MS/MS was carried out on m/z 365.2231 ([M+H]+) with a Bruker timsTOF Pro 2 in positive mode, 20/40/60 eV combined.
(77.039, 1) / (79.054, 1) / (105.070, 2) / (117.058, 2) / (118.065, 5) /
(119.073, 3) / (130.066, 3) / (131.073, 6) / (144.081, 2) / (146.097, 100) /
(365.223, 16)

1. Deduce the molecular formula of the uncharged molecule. C23H28N2O2
2. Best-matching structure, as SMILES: CC(C(=O)NCC1(c2ccccc2)CCOCC1)N1CCc2ccccc21
